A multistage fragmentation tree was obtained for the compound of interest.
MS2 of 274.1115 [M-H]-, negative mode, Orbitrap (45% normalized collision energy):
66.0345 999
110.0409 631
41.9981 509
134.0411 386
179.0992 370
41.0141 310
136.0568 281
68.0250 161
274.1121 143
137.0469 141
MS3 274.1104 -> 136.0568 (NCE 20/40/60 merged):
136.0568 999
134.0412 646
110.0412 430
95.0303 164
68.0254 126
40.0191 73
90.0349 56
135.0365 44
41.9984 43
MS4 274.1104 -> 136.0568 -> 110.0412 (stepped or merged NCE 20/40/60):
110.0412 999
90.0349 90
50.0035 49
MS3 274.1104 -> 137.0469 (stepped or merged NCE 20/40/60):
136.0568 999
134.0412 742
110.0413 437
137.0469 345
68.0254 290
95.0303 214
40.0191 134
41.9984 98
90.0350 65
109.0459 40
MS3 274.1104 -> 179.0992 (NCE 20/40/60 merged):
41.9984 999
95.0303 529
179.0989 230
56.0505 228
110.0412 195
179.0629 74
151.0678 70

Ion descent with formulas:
C13H13FN5O- -(C5H6N4O)-> C8H7FN- -(C2H2)-> C6H5FN-
C13H13FN5O- -(C8H8FN)-> C5H5N4O-
C13H13FN5O- -(C3HN3O)-> C10H12FN2-
Which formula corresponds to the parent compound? C13H14FN5O. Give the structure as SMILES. O=C(c1cn[nH]n1)N1CCN(c2ccc(F)cc2)CC1. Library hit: 1-(4-fluorophenyl)-4-(1H-1,2,3-triazole-4-carbonyl)piperazine.
